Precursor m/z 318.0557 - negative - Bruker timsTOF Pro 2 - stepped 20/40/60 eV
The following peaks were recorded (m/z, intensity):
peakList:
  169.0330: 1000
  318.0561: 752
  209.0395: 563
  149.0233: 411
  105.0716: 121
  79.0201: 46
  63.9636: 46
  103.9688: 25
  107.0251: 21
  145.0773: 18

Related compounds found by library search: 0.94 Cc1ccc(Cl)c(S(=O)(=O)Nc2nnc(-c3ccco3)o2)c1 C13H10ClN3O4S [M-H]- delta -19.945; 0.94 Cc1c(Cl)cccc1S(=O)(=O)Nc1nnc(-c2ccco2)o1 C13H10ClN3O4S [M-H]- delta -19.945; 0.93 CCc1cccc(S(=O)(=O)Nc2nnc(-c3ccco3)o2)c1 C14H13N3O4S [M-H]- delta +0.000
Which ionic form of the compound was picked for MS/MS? [M-H]-
Formula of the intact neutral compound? C14H13N3O4S
Peak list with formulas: 169.0330 C8H9O2S-, 105.0716 C8H9-, 63.9636 O2S-
Structural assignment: Cc1ccc(C)c(S(=O)(=O)Nc2nnc(-c3ccco3)o2)c1
